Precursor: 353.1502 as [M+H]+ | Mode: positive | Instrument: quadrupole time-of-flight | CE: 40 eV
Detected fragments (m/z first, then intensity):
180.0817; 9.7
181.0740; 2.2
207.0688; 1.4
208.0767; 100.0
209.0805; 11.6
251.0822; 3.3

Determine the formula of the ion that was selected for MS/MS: C20H21N2O4+. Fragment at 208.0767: C14H10NO+. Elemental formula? C20H20N2O4. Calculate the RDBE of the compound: 12. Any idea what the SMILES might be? O=C(CC1OCCCO1)NC(c1cccnc1)c1cc2ccccc2o1.
